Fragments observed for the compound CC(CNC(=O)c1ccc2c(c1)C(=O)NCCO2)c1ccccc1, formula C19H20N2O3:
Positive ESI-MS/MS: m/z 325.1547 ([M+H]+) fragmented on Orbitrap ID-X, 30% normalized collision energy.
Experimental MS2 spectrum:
91.0538:229 119.0851:47 164.0703:31 190.0496:999 207.0764:118 325.1555:22
